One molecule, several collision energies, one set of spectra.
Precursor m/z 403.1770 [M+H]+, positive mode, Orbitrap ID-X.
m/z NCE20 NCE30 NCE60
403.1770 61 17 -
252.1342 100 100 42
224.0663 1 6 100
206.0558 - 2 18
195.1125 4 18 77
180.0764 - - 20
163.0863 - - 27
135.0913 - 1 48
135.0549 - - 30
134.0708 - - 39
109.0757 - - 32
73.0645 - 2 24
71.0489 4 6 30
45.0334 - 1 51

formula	C20H23FN4O4
smiles	COCCCn1c(C(=O)Nc2ccc(C)c(F)c2)cc2c(=O)n(C)c(=O)n(C)c21
